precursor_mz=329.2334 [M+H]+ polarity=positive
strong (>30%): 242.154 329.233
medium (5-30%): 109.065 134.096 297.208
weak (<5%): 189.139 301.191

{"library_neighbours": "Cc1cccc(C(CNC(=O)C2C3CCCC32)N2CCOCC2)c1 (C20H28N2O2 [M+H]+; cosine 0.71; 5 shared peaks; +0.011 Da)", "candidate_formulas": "C19H28N4O (-0.6 ppm), C9H26F2N10O (+0.6 ppm), C11H30ClFN8 (-1.4 ppm), C14H28F4N4 (+3.4 ppm); 8 CHNOPSFCl formulas within 5 ppm", "formula": "C19H28N4O", "precursor_ion": "C19H29N4O+", "fragments": "297.208 C18H25N4+, 109.065 C7H9O+", "smiles": "CCn1c(Cc2ccccc2C)nnc1N1CCCC(C)(OC)C1", "instrument": "Orbitrap ID-X", "collision_energy": "NCE 20"}
